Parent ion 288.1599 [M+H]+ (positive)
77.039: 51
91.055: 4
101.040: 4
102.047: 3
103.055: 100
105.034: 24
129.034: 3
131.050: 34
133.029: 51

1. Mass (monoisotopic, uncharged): 287.1521
2. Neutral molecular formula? C17H21NO3
3. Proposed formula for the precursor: C17H22NO3+
4. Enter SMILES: O=C(CC1OC(=O)c2ccccc21)NC1CCCCCC1
5. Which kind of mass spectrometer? Bruker timsTOF Pro 2
6. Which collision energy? 60 eV
7. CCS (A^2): 172.9
